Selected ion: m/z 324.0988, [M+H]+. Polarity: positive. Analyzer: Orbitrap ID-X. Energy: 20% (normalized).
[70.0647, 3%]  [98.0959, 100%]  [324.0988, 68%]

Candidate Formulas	C12H16F3N3O2S (0.0 ppm), C10H13N9O2S (+0.7 ppm), C9H15ClFN7O3 (+2.0 ppm); 29 CHNOPSFCl formulas within 5 ppm
Formula	C12H16F3N3O2S
Fragments	98.0959 C6H12N+, 70.0647 C4H8N+
Name	N-(1-methylpiperidin-4-yl)-2-(trifluoromethyl)pyridine-3-sulfonamide
Smiles	CN1CCC(NS(=O)(=O)c2cccnc2C(F)(F)F)CC1
